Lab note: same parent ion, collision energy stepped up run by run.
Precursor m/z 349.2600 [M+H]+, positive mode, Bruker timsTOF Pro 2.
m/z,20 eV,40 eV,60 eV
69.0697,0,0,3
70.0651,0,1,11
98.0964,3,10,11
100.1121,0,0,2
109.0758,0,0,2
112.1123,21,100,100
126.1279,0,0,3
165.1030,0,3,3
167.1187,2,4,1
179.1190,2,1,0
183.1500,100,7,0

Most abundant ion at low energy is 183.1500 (C10H19N2O+); at high energy it is 112.1123 (C7H14N+).
FRAGMENTS	183.1500 C10H19N2O+, 112.1123 C7H14N+, 98.0964 C6H12N+, 70.0651 C4H8N+
FORMULA	C19H32N4O2
SMILES	CCn1cc(C2OCCC2CNC(C)C(=O)N2CCC(C)CC2)cn1
